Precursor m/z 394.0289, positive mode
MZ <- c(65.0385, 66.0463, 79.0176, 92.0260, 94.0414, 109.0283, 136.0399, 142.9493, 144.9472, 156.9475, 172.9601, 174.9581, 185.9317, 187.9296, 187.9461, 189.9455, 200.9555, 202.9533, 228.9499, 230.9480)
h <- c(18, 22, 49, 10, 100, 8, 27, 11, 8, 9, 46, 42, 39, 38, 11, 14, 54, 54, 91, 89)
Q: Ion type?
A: [M+H]+
Q: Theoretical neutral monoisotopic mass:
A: 393.0212
Q: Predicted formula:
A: C17H16BrNO5
Q: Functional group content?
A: amide; methoxy; benzene ring; aryl bromide
Q: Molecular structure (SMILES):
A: c1(Br)cc(C(=O)Nc2ccc3c(c2)OCO3)cc(OC)c1OCC
Q: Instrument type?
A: Bruker timsTOF Pro 2
Q: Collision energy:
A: 60 eV
Q: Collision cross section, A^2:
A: 186.6
